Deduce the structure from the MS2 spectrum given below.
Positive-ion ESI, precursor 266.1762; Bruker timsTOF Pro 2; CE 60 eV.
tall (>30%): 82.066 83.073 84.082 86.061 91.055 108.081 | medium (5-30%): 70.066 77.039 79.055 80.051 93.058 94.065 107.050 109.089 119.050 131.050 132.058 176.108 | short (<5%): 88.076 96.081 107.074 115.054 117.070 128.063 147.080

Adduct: [M+H]+. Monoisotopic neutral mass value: 265.1678. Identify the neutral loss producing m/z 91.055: C8H17NO3. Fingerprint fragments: 77.039 = phenyl, 70.066 = pyrrolinium (proline/pyrrolidine immonium). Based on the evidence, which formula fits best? C15H23NO3. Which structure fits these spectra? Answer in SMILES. CCOCC(O)CN1CCC(Oc2ccccc2)C1.
